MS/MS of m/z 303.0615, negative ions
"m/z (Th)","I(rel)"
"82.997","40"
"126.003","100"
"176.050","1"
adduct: [M-H]-
formula: C15H13FN2O2S
fragments: 82.997 C4H3S-
groups: amide; benzene ring; thiophene; aryl fluoride
smiles: NC(=O)c1csc(C(=O)NC2(c3cccc(F)c3)CC2)c1
instrument: Bruker timsTOF Pro 2
collision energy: 40 eV
ccs: 172.4
